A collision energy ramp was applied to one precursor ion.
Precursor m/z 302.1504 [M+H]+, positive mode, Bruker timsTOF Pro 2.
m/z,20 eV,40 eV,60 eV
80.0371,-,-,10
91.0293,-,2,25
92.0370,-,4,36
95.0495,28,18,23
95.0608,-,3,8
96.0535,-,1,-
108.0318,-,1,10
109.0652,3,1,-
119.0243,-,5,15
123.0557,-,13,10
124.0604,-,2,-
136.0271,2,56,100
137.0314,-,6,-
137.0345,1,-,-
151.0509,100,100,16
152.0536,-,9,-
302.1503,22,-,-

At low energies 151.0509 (C7H7N2O2+) dominates the spectrum; 136.0271 (C6H4N2O2+) does so at high energies.
Fragments	151.0509 C7H7N2O2+; 136.0271 C6H4N2O2+; 123.0557 C6H7N2O+; 119.0243 C6H3N2O+; 95.0495 C6H7O+; 92.0370 C5H4N2+; 91.0293 C5H3N2+
Formula	C16H19N3O3
Smiles	COc1ncccc1NC(=O)N(Cc1ccc(C)o1)C1CC1
